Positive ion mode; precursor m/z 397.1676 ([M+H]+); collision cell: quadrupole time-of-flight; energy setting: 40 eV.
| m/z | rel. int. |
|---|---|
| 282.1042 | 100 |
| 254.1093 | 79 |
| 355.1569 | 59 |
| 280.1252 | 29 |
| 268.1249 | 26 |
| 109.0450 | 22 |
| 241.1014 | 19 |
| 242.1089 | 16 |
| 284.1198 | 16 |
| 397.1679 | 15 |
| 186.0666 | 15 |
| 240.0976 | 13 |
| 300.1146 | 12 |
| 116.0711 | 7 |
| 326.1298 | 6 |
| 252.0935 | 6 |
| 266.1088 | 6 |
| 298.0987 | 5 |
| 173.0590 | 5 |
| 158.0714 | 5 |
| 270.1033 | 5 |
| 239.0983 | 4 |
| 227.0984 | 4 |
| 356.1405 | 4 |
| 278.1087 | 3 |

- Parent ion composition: C21H22FN4O3+
- Assign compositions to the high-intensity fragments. 355.1569 C19H20FN4O2+; 282.1042 C16H13FN3O+; 254.1093 C15H13FN3+
- Calculated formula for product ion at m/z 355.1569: C19H20FN4O2+
- So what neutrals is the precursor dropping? C2H2O (ketene) to 355.1569
- Diagnostic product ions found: 109.0450 = fluorobenzyl
- Which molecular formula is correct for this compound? C21H21FN4O3
- Degree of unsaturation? 13
- Inferred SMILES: CC(=O)N1CC(OCC(=O)Nc2ccc3[nH]c(Cc4ccccc4F)nc3c2)C1
